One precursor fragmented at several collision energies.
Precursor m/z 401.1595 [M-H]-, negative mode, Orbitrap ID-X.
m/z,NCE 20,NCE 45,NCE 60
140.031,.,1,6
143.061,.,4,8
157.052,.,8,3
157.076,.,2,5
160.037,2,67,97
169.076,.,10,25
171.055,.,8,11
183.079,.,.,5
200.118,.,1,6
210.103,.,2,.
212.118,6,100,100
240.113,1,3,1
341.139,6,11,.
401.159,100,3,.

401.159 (C21H20F3N4O-) rules the low-energy spectrum, and 212.118 (C13H14N3-) rules the high-energy one.
Formula	C21H21F3N4O
Smiles	O=C(CN1CCC(c2nc3ccccc3[nH]2)CC1)Nc1ccccc1C(F)(F)F
